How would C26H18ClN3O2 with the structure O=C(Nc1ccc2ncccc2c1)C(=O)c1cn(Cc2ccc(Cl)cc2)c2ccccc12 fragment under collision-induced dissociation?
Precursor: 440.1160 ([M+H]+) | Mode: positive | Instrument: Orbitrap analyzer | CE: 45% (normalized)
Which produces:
peak(171.055, 100) <C10H7N2O+>
peak(125.015, 8) <C7H6Cl+>
peak(145.076, 3) <C9H9N2+>
peak(268.053, 2) <C16H11ClNO+>
